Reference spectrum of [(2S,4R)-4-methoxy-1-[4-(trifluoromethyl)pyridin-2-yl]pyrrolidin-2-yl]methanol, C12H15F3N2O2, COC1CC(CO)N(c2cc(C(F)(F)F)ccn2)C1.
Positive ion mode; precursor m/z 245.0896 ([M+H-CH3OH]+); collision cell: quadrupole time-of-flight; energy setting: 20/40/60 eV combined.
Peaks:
#MZ, I %, Ion
100.012, 6, 
117.058, 7, 
119.009, 8, 
126.014, 9, C6H2F2N+
126.017, 10, 
126.020, 8, 
135.028, 8, 
146.021, 18, C6H3F3N+
175.049, 7, C7H6F3N2+
187.047, 7, C8H6F3N2+
201.063, 33, C9H8F3N2+
245.089, 100, C11H12F3N2O+
Ion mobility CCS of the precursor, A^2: 147.9
